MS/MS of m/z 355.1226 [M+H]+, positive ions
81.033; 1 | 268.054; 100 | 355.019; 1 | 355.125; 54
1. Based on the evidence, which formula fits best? C18H18N4O2S
2. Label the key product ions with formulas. 268.054 C14H10N3OS+
3. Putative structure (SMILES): Cc1cc(-c2nc3ncccc3o2)ccc1NC(=S)NC(=O)C(C)C
4. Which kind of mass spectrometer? Orbitrap ID-X
5. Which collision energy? NCE 20%
